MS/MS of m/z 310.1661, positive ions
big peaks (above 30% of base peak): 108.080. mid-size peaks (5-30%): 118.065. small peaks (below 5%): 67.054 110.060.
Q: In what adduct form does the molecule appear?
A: [M+H]+
Q: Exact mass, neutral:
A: 309.1590
Q: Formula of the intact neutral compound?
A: C17H19N5O
Q: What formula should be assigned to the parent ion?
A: C17H20N5O+
Q: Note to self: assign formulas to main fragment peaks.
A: 118.065 C8H8N+, 108.080 C7H10N+
Q: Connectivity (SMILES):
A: Cc1ccc(C)n1CC(=O)Nc1ccc(Cn2cncn2)cc1
Q: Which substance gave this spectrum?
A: 2-(2,5-dimethyl-1H-pyrrol-1-yl)-N-[4-(1H-1,2,4-triazol-1-ylmethyl)phenyl]acetamide
Q: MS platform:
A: Orbitrap ID-X
Q: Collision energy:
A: 60% (normalized)
